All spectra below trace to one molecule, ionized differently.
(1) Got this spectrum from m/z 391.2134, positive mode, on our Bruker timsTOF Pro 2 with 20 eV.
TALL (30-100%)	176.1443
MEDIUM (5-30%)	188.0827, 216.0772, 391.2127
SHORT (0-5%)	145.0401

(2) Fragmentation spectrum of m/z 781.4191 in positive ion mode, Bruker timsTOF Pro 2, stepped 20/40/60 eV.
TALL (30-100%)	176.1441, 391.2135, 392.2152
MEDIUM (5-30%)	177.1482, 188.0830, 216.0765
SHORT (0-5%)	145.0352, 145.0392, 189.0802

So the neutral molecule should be 390.2061 from 391.2134 as [M+H]+; 390.2059 from 781.4191 as [2M+H]+.
Question: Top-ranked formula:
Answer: C23H26N4O2
Question: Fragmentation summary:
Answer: from the [M+H]+ precursor, 216.0772 C11H10N3O2+; 188.0827 C10H10N3O+; 176.1443 C12H18N+
Question: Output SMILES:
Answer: c1(C2CN(C(=O)C(C)NC(=O)c3[nH]nc4ccccc34)CC2(C)C)ccccc1
